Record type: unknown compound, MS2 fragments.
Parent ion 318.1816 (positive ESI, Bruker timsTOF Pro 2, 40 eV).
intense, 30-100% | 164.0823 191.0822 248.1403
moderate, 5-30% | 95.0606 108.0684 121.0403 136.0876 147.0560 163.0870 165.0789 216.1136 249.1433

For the [M+H]+ case the neutral comes to 318.1816 - 1.0073 = 317.1743 Da.
Candidate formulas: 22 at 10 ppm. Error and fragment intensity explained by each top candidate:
C10H23N9OS -1.0 ppm, 87%
C17H23N3O3 +1.2 ppm, 98%
C13H19N9O +9.7 ppm, 82%
Result: C17H23N3O3 explains the most MS/MS signal at +1.2 ppm, RDBE 8.
Explaining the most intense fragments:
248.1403 C13H18N3O2+, loss of C4H6O
191.0822 C10H11N2O2+, loss of C7H13NO
164.0823 C8H10N3O+, loss of C9H14O2
147.0560 C8H7N2O+, loss of C9H17NO2
136.0876 C7H10N3+, loss of C10H14O3
The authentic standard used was N-[4-(3-cyclopropylmorpholine-4-carbonyl)pyridin-2-yl]-2-methylpropanamide, C17H23N3O3, SMILES C1CC1C1COCCN1C(=O)c1ccnc(NC(=O)C(C)C)c1.
